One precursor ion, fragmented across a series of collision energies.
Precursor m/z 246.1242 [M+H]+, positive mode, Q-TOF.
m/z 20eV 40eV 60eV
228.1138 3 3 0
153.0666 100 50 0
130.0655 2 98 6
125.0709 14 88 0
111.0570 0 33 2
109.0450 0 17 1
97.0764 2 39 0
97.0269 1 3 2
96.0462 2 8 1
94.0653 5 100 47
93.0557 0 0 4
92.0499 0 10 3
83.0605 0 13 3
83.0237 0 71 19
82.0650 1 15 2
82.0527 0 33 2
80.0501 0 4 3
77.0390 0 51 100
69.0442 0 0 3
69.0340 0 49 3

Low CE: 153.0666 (C7H9N2O2+) most intense. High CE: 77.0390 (C6H5+) most intense.
Interpreted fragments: 153.0666 C7H9N2O2+, 130.0655 C9H8N+, 125.0709 C6H9N2O+, 111.0570 C5H7N2O+, 97.0764 C5H9N2+, 94.0653 C6H8N+, 92.0499 C6H6N+, 83.0605 C4H7N2+. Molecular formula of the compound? C13H15N3O2. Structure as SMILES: C(CCc1nc(C)no1)C(=O)Nc1ccccc1.
